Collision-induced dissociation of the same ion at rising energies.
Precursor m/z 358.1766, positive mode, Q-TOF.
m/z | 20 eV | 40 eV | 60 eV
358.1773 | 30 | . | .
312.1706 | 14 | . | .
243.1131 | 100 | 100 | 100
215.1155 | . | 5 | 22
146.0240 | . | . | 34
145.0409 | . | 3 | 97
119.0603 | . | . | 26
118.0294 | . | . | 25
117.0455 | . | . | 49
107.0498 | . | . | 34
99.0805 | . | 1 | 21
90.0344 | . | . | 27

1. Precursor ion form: [M+H]+
2. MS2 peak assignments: 312.1706 C18H22N3O2+; 243.1131 C14H15N2O2+; 146.0240 C8H4NO2+; 145.0409 C8H5N2O+; 119.0603 C7H7N2+; 118.0294 C7H4NO+; 117.0455 C7H5N2+; 107.0498 C7H7O+
3. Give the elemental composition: C19H23N3O4
4. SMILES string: CC(C)(C)Cc1nc(-c2cccc(C(=O)N3CCCC3C(=O)O)c2)no1
